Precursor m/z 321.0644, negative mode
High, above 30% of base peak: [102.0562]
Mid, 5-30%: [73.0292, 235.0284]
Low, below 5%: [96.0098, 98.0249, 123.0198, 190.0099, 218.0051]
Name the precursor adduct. [M-H]-
Possible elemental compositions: C15H15ClN2O4 (-1.1 ppm), C18H17Cl2F (+7.9 ppm), C10H15FN4O5S (-9.4 ppm); 84 CHNOPSFCl formulas within 10 ppm
Molecular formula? C15H15ClN2O4
Fragment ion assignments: 235.0284 C11H8ClN2O2-, 123.0198 C5H3N2O2-, 102.0562 C4H8NO2-, 73.0292 C3H5O2-
Functional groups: carboxylic acid, amide, benzene ring, aryl chloride
Suggested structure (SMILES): CC(CNC(=O)Cc1coc(-c2ccc(Cl)cc2)n1)C(=O)O
Which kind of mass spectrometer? Bruker timsTOF Pro 2
CE: 40 eV
CCS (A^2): 244.0
